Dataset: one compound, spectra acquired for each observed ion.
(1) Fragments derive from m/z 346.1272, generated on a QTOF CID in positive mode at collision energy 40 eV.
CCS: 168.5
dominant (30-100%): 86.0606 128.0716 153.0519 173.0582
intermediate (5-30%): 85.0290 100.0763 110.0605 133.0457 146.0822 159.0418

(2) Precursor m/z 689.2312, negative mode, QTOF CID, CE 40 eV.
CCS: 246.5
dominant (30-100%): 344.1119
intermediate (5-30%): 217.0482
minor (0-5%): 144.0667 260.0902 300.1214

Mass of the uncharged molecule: 345.1199 from 346.1272 as [M+H]+, 345.1192 from 689.2312 as [2M-H]-.
FORMULA	C16H18F3NO4
FRAGMENTS	from the [M+H]+ precursor, 173.0582 C9H8F3+, 146.0822 C6H12NO3+, 128.0716 C6H10NO2+, 100.0763 C5H10NO+, 86.0606 C4H8NO+
NAME	2-(4-{3-[4-(trifluoromethyl)phenyl]propanoyl}morpholin-2-yl)acetic acid
SMILES	O=C(O)CC1CN(C(=O)CCc2ccc(C(F)(F)F)cc2)CCO1
